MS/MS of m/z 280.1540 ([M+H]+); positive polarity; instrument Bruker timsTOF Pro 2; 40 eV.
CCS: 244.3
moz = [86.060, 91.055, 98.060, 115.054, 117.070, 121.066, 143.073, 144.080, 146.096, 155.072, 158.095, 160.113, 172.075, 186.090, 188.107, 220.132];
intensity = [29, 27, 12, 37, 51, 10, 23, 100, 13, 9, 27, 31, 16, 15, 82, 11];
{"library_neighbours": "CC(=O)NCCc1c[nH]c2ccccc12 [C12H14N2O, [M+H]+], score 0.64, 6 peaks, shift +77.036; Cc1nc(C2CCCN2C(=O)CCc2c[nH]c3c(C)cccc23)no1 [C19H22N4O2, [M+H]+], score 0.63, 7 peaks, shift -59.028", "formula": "C15H21NO4", "fragments": "188.107 C12H14NO+, 160.113 C11H14N+, 144.080 C10H10N+, 117.070 C9H9+, 115.054 C9H7+", "rdbe": "6", "smiles": "COC(OC)C(=O)N1CCOC(C)(c2ccccc2)C1"}
